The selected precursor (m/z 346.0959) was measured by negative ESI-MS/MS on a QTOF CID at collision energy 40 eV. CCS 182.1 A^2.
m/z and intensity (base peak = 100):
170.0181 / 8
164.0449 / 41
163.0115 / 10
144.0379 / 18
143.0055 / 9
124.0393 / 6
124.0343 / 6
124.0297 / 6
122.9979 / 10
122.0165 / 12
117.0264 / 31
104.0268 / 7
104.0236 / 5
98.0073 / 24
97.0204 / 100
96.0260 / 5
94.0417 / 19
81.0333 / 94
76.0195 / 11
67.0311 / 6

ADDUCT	[M-H]-
NEUTRAL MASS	347.1028
PRECURSOR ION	C13H15F3N5OS-
FRAGMENTS	170.0181 C6H2F2N3O-, 164.0449 C5H5F3N3-, 144.0379 C5H4F2N3-, 122.0165 C5HFN3-, 104.0236 C5H2N3-, 98.0073 C4H4NS-
FORMULA	C13H16F3N5OS
RDBE	7
GROUPS	urea; pyrazole; thiazole; trifluoromethyl
SMILES	Cc1cnc(C(C)(C)NC(=O)Nc2cnn(CC(F)(F)F)c2)s1
